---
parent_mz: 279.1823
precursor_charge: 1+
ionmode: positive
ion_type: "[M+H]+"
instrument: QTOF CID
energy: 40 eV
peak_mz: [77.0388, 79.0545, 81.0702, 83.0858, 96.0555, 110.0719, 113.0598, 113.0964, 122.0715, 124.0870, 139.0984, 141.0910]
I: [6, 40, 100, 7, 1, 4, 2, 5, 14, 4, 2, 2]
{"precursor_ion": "C14H23N4O2+", "fragments": "122.0715 C6H8N3+; 83.0858 C6H11+; 81.0702 C6H9+; 79.0545 C6H7+; 77.0388 C6H5+", "formula": "C14H22N4O2", "rdbe": "6", "groups": "amide; methoxy", "smiles": "O(C)CCC1(C(=O)NCc2nncn2C2CC2)CCC1"}
